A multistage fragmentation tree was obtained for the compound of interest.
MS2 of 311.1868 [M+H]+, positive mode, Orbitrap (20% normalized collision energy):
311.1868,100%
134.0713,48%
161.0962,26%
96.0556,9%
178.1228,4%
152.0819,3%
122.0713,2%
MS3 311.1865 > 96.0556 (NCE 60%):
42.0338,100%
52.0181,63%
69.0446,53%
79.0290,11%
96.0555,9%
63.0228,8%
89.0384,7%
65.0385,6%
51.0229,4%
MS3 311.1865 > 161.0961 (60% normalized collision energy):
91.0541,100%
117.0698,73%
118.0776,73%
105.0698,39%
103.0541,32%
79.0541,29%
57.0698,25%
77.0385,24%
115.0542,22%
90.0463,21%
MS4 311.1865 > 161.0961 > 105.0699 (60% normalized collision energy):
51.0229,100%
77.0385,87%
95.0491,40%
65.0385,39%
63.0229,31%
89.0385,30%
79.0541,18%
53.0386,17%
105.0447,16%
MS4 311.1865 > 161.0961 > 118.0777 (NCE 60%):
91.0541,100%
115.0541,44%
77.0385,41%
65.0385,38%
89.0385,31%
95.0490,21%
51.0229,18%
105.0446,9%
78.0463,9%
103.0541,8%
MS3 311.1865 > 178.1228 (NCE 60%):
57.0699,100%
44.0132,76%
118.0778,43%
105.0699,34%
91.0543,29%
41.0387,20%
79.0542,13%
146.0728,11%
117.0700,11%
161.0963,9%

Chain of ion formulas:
C18H23N4O+ -(C14H17NO)-> C4H6N3+
C18H23N4O+ -(C7H10N4)-> C11H13O+ -(C3H4O)-> C8H9+
C18H23N4O+ -(C7H10N4)-> C11H13O+ -(C2H3O)-> C9H10+
C18H23N4O+ -(C7H7N3)-> C11H16NO+
1. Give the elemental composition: C18H22N4O
2. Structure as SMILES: CC(C)(C)c1ccc(C(=O)N2CC(Nc3ccncn3)C2)cc1
3. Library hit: N-[1-(4-tert-butylbenzoyl)azetidin-3-yl]pyrimidin-4-amine
